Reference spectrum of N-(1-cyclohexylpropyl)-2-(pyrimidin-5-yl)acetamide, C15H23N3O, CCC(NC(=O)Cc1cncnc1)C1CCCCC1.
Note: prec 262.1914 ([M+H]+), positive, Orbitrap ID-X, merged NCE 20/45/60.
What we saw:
+++ (> 30 %): 138.0661 [C6H8N3O+], 262.1913 [C15H24N3O+]. ++ (5–30 %): 55.0542 [C4H7+], 69.0698 [C5H9+], 83.0604, 83.0854 [C6H11+], 93.0448 [C5H5N2+], 94.0526 [C5H6N2+], 95.0604 [C5H7N2+], 121.0397 [C6H5N2O+], 140.1434 [C9H18N+]. + (≤ 5 %): 68.0494 [C4H6N+].
